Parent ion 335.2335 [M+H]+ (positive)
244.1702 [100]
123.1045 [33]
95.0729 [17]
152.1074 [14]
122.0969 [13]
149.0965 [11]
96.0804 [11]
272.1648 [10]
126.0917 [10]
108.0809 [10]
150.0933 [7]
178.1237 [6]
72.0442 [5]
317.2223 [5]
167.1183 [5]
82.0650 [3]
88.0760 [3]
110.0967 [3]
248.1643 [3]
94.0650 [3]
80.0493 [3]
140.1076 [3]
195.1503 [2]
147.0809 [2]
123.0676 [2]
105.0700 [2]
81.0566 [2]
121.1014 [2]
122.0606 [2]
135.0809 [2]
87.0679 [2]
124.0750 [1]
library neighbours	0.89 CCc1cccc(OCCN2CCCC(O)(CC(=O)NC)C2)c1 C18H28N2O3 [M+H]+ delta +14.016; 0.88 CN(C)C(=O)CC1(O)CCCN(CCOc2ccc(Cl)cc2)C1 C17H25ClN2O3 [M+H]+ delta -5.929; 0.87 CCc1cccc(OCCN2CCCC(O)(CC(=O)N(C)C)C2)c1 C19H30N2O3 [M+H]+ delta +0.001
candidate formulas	C19H30N2O3 (+1.7 ppm), C14H31ClN6O (+4.3 ppm), C16H34N2O3S (-8.3 ppm); 16 CHNOPSFCl formulas within 10 ppm
formula	C19H30N2O3
rdbe	6
smiles	N(C)(C)C(=O)CC1(O)CCCN(CCOc2cc(C)ccc2C)C1
instrument	Bruker timsTOF Pro 2
collision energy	40 eV
ccs	184.7
